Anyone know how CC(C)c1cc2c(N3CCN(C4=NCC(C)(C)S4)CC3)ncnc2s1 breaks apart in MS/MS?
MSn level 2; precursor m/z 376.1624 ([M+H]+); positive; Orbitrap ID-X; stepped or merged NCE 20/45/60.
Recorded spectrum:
s [30-100%] at m/z 220.091 [C11H14N3S+] / 246.106 [C13H16N3S+] / 376.162 [C18H26N5S2+] / 231.083 [C12H13N3S+].
m [5-30%] at m/z 205.067 [C10H11N3S+] / 157.080 [C7H13N2S+] / 230.075 [C12H12N3S+] / 204.060 [C10H10N3S+].
